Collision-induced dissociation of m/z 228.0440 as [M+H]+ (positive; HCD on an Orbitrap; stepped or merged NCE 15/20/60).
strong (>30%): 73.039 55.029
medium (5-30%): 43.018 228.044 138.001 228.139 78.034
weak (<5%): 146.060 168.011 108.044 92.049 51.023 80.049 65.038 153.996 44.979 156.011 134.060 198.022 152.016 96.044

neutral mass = 227.0365
precursor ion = C8H10N3O3S+
fragments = 168.011 C7H6NO2S+; 138.001 C6H4NOS+; 108.044 C6H6NO+; 78.034 C5H4N+; 73.039 C2H5N2O+; 55.029 C2H3N2+; 43.018 C2H3O+
formula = C8H9N3O3S
rdbe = 6
class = Benzene and substituted derivatives / Nitrobenzenes
groups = amide, nitro, thioether, benzene ring
smiles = NNC(=O)CSc1ccccc1[N+](=O)[O-]
